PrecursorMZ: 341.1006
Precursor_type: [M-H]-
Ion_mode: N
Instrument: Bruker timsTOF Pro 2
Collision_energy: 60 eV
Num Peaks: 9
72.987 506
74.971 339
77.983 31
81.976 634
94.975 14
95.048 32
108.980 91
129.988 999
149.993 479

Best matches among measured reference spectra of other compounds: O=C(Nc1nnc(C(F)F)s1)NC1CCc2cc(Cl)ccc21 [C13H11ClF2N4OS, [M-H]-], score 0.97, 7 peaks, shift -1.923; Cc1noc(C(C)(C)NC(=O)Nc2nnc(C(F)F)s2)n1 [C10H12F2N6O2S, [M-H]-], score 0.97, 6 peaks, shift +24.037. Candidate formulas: C13H16F2N6OS (+1.3 ppm), C14H18F4O5 (-3.4 ppm), C10H20F2N6OS2 (-8.6 ppm); 86 CHNOPSFCl formulas within 10 ppm. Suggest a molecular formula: C13H16F2N6OS. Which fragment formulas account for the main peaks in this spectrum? 149.993 C3H2F2N3S-, 129.988 C3HFN3S-. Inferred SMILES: Cc1c(NC(=O)Nc2nnc(C(F)F)s2)cnn1C1CCCC1.
